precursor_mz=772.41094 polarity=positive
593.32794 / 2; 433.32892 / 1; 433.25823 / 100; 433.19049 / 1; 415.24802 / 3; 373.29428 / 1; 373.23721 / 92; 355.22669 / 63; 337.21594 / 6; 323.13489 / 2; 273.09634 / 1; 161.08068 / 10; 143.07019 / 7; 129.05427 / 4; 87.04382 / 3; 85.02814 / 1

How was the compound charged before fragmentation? [M+NH4]+
Give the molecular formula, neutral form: C38H58O15
Structure, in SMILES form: COC1C(O)C(C)OC(OC2C(CO)OC(OC3CC4CCC5C(CCC6(C)C(C7=CC(=O)OC7)CCC56O)C4(C)C(OC(C)=O)C3)C(O)C2O)C1O
Which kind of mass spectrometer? Orbitrap ID-X
Energy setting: NCE 15
